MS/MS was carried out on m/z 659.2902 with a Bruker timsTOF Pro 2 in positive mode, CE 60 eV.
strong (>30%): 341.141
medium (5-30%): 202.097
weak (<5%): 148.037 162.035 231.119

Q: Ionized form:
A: [2M+Na]+
Q: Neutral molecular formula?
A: C16H22N4OS
Q: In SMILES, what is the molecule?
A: CCC(C)n1nc(NC(=O)N2CCc3sccc3C2)cc1C
Q: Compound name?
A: N-[1-(butan-2-yl)-5-methyl-1H-pyrazol-3-yl]-4H,5H,6H,7H-thieno[3,2-c]pyridine-5-carboxamide
